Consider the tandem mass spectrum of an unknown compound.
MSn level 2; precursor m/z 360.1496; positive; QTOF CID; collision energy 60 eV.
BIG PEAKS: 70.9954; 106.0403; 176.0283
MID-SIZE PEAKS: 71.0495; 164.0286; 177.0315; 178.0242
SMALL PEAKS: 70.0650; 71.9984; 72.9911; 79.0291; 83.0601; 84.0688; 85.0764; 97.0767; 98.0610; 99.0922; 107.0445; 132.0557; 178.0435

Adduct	[M+H]+
Formula	C17H21N5O2S
Smiles	O=C(C1CCCO1)N1CCN(Cc2csc(-c3ncccn3)n2)CC1
